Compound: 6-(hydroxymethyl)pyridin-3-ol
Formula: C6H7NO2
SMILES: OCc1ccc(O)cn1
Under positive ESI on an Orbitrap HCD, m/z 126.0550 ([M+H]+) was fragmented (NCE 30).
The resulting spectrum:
- major (>30%): 108.0441 [C6H6NO+]
- moderate (5-30%): 53.0384	80.0492 [C5H6N+]	126.0546 [C6H8NO2+]
